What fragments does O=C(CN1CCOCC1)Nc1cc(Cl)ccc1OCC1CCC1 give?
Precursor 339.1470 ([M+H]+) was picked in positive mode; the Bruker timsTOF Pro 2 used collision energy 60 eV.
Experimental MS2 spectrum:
**major, >30%** 100.0760 [C5H10NO+]
**moderate, 5-30%** 70.0653 [C4H8N+] 72.0810 [C4H10N+]
CCS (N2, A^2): 184.9
